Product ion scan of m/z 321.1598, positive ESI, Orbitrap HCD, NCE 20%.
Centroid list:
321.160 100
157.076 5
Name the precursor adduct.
[M+H]+
From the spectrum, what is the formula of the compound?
C20H20N2O2
Inferred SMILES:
C1CN(c2ccnc3ccccc23)Cc2cc(OC)c(OC)cc21
